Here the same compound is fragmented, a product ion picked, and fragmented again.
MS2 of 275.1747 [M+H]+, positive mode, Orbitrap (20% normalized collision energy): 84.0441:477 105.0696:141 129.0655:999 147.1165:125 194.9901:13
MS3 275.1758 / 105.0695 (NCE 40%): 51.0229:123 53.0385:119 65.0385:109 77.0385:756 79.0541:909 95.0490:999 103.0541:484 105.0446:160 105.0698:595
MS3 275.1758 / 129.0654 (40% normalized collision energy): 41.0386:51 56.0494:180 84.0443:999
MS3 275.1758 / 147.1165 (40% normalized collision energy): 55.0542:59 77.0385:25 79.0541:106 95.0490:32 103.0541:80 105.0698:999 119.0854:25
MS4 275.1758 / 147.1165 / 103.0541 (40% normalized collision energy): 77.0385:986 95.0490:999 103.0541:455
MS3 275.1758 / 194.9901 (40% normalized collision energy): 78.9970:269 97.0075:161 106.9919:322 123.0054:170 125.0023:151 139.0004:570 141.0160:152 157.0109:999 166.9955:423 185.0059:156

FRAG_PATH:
C16H23N2O2+, minus C8H14N2O2 gives C8H9+
C16H23N2O2+, minus C11H14 gives C5H9N2O2+
C16H23N2O2+, minus C5H8N2O2 gives C11H15+, minus C3H8 gives C8H7+
Question: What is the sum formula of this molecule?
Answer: C16H22N2O2
Question: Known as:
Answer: N-[2-methyl-1-(2-methylphenyl)propan-2-yl]-5-oxopyrrolidine-2-carboxamide
Question: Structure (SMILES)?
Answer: Cc1ccccc1CC(C)(C)NC(=O)C1CCC(=O)N1
